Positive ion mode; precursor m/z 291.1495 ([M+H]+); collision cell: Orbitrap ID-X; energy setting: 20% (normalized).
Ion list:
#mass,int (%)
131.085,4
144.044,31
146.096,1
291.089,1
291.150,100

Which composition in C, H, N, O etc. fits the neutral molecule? C19H18N2O
Precursor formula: C19H19N2O+
Major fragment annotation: 144.044 C9H6NO+, 131.085 C10H11+
Compute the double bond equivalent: 12
Report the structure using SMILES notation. Cc1c(C#N)cccc1C(=O)N1CCC(c2ccccc2)C1
Proposed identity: 2-methyl-3-(3-phenylpyrrolidine-1-carbonyl)benzonitrile
